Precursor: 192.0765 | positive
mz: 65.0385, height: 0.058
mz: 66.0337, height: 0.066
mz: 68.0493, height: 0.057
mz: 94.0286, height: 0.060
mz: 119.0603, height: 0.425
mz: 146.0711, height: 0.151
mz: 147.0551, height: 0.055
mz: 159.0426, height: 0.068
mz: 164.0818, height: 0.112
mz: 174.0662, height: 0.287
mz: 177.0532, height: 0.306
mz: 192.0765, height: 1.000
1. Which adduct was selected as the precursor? [M+H]+
2. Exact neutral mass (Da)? 191.0695
3. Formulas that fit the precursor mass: C9H9N3O2 (-1.3 ppm)
4. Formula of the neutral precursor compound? C9H9N3O2
5. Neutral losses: CH3 (a methyl radical) to 177.0532; H2O (water) to 174.0662; CO (carbon monoxide) to 164.0818; CH2O2 (formic acid (or H2O + CO)) to 146.0711
6. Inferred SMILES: Cc1cc2ncc(C(=O)O)c(C)n2n1
7. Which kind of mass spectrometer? Orbitrap ID-X, MSn scans merged into one pseudo-MS2
8. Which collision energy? stepped or merged NCE 20/40/45/60
